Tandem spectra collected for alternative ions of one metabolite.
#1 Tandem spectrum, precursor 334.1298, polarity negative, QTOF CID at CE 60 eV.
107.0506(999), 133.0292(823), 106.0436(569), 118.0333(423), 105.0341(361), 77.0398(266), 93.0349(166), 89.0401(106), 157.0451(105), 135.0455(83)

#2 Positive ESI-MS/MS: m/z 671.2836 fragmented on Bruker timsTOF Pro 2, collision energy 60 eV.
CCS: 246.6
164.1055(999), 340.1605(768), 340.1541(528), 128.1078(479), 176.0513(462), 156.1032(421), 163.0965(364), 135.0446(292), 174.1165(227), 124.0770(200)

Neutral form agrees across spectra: 335.1371 from 334.1298 as [M-H]-, 335.1382 from 671.2836 as [2M+H]+.
{"formula": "C17H21NO6", "fragments": "from the [M-H]- precursor, 133.0292 C8H5O2-, 107.0506 C7H7O-, 106.0436 C7H6O-, 105.0341 C7H5O-, 77.0398 C6H5-", "smiles": "COCC1(C(=O)O)CCCN(C(=O)Cc2ccc3c(c2)OCO3)C1"}
